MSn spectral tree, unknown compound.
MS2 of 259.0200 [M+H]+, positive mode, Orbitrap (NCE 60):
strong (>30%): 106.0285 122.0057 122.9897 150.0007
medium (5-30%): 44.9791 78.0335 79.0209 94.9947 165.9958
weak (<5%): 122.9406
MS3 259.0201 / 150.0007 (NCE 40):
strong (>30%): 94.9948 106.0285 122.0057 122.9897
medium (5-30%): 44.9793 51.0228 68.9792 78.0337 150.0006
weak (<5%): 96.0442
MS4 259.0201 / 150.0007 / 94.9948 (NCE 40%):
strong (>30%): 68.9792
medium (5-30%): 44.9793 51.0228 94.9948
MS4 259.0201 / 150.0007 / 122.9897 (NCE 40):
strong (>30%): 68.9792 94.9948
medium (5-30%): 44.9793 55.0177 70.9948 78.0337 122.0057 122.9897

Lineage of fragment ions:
C9H11N2O3S2+, minus C2H7NO2S gives C7H4NOS+, minus C2HNO gives C5H3S+
C9H11N2O3S2+, minus C2H7NO2S gives C7H4NOS+, minus CHN gives C6H3OS+
FORMULA: C9H10N2O3S2
CLASS: Organoheterocyclic compounds > Benzothiazoles
NAME: ethoxzolamide
SMILES: CCOc1ccc2nc(S(N)(=O)=O)sc2c1
